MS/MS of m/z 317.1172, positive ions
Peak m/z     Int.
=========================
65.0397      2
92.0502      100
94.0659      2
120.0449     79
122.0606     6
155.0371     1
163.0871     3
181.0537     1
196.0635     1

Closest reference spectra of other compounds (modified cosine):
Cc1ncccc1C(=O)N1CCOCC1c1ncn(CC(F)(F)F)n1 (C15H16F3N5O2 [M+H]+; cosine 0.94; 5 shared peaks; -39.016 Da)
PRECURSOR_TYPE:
[M+H]+
Determine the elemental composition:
C16H17ClN4O
Assign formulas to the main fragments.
163.0871 C9H11N2O+; 122.0606 C7H8NO+; 120.0449 C7H6NO+; 92.0502 C6H6N+
Top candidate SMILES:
Cc1cncc(C(=O)N2CCN(c3ccc(Cl)cn3)CC2)c1
Identify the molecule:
1-(5-chloropyridin-2-yl)-4-(5-methylpyridine-3-carbonyl)piperazine
Which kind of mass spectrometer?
Bruker timsTOF Pro 2
Energy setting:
40 eV
CCS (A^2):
174.4
